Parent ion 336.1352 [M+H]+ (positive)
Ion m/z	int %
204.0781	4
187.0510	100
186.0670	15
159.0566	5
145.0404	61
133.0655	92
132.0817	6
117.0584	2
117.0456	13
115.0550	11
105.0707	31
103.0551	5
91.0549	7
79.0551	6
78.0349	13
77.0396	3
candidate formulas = C8H20ClF2N7O3 (-1.5 ppm), C19H17N3O3 (+2.8 ppm), C11H21F4N3O2S (-3.4 ppm), C16H21N3O3S (-7.3 ppm); 59 CHNOPSFCl formulas within 10 ppm
formula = C19H17N3O3
fragments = 187.0510 C10H7N2O2+; 145.0404 C8H5N2O+; 133.0655 C9H9O+
diagnostic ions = 91.0549 = benzyl/tropylium
smiles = Cc1onc(-c2ccccn2)c1C(=O)NC1c2ccccc2CC1O
name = N-[(1S,2R)-2-hydroxy-2,3-dihydro-1H-inden-1-yl]-5-methyl-3-(pyridin-2-yl)-1,2-oxazole-4-carboxamide
instrument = Bruker timsTOF Pro 2
collision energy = 40 eV
ccs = 178.0
